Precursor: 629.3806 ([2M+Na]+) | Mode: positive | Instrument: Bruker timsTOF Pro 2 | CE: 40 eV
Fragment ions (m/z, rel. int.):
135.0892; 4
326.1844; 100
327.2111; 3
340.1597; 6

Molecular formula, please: C17H25N3O2
Structure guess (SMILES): CC(=O)N(C)CC(=O)NC(C)c1cccc(N2CCCC2)c1
Identify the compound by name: 2-(N-methylacetamido)-N-{1-[3-(pyrrolidin-1-yl)phenyl]ethyl}acetamide
